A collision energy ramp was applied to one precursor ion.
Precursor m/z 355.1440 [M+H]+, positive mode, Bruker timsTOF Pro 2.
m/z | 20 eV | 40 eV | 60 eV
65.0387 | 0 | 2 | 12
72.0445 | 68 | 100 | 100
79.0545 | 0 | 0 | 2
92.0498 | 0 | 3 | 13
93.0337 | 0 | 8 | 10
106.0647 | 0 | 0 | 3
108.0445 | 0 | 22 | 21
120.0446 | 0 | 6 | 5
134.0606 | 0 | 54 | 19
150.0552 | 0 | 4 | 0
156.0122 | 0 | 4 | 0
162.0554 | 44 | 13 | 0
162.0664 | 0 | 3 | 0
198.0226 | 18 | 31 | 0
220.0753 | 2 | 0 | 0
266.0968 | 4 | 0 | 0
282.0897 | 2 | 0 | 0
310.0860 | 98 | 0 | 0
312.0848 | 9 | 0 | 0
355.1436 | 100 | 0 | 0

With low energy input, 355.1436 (C15H23N4O4S+) is the prominent product ion; with high energy input, 72.0445 (C3H6NO+) is.
Question: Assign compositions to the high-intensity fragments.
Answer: 310.0860 C13H16N3O4S+; 198.0226 C8H8NO3S+; 134.0606 C8H8NO+; 108.0445 C6H6NO+; 92.0498 C6H6N+; 72.0445 C3H6NO+
Question: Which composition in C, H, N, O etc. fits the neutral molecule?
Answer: C15H22N4O4S
Question: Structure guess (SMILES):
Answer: CC(=O)Nc1ccc(S(=O)(=O)N2CCN(C(=O)N(C)C)CC2)cc1
